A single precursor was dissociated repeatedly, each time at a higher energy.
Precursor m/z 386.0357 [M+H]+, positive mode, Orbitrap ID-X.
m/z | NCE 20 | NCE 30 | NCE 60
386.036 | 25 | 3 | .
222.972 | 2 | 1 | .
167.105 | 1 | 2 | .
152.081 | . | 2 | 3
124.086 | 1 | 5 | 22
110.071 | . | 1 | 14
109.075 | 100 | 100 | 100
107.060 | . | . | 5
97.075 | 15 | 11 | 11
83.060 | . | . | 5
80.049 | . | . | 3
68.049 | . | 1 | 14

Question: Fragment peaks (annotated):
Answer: 124.086 C6H10N3+; 110.071 C5H8N3+; 109.075 C6H9N2+; 97.075 C5H9N2+
Question: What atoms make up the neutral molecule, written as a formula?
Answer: C14H16IN3O2
Question: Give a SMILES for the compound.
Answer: Cc1nn(C)cc1CNC(=O)COc1ccc(I)cc1
Question: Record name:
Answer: N-[(1,3-dimethyl-1H-pyrazol-4-yl)methyl]-2-(4-iodophenoxy)acetamide
